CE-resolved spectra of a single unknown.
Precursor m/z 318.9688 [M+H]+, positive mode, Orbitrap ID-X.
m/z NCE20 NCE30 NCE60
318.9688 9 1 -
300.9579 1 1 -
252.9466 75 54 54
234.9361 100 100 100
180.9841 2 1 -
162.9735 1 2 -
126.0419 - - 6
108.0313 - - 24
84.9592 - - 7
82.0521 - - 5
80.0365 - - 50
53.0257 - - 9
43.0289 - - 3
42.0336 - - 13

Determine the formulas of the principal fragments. 234.9361 C5H4IN2O+, 108.0313 C5H4N2O+, 80.0365 C4H4N2+, 42.0336 C2H4N+
Which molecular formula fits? C8H7IN4O2
Canonical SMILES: Cn1cc(I)c(C(=O)Nc2ccon2)n1
